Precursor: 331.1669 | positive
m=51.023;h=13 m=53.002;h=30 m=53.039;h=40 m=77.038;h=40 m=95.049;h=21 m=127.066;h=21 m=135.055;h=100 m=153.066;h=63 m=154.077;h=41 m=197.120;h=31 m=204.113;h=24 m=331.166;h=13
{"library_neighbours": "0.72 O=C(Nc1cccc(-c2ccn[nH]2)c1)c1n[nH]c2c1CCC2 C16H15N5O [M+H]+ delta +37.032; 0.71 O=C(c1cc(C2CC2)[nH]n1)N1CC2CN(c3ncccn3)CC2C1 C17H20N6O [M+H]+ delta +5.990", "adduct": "[M+H]+", "neutral_mass": "330.1604", "candidate_formulas": "C16H27FN2S2 (-1.0 ppm), C16H19FN6O (-2.5 ppm), C10H24ClFN6O3 (+4.2 ppm), C18H23ClN4 (-4.5 ppm); 26 CHNOPSFCl formulas within 5 ppm", "formula": "C16H19FN6O", "smiles": "Cc1ncnc(N2CCN(C(=O)c3cc(C4CC4)[nH]n3)CC2)c1F", "instrument": "Orbitrap ID-X, MSn scans merged into one pseudo-MS2", "collision_energy": "merged NCE 20/40/45/60"}
